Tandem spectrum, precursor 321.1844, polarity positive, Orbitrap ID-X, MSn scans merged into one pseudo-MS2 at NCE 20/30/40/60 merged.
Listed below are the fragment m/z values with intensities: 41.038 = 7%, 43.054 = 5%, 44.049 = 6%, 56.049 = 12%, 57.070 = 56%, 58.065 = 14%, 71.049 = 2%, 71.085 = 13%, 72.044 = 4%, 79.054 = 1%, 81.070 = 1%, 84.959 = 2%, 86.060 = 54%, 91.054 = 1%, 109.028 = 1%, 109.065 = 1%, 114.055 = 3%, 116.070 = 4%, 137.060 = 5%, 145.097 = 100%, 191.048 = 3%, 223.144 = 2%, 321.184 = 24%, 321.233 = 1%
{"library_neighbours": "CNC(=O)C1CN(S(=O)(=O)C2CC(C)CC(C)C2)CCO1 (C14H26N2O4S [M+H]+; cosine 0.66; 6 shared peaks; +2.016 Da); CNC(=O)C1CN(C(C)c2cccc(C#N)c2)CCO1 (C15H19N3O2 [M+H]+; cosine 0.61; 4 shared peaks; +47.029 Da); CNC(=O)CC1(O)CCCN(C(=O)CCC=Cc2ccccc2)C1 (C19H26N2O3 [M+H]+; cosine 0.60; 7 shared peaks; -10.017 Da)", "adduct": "[M+H]+", "neutral_mass": "320.1770", "formula": "C14H28N2O4S", "fragments": "145.097 C6H13N2O2+; 86.060 C4H8NO+; 57.070 C4H9+", "diagnostic_ions": "57.070 = butyl cation", "groups": "amide, sulfonamide, morpholine", "smiles": "CNC(=O)C1CN(S(=O)(=O)CC(C(C)C)C(C)C)CCO1"}
